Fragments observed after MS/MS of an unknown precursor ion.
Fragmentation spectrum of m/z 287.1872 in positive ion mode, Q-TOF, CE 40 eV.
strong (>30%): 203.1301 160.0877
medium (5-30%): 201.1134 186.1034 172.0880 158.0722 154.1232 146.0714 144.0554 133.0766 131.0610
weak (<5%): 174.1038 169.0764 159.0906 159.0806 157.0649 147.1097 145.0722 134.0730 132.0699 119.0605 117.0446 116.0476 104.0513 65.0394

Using [M+H]+, the arithmetic 287.1872 - 1.0073 gives 286.1799 Da for M.
A 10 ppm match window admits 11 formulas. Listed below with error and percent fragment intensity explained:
C16H22N4O +2.0 ppm, 96%
C14H27N2O2P -3.8 ppm, 76%
C15H27ClN2O -4.4 ppm, 76%
Scoring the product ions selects C16H22N4O (mass error +2.0 ppm, RDBE 8).
Explaining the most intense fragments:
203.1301 C11H15N4+, loss of C5H8O
201.1134 C11H13N4+, loss of C5H10O
160.0877 C9H10N3+, loss of C7H13NO
158.0722 C9H8N3+, loss of C7H15NO
133.0766 C8H9N2+, loss of C8H14N2O
Final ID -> CC(C)(C)C(=O)N1CCN(c2cccc3[nH]ncc23)CC1 | C16H22N4O
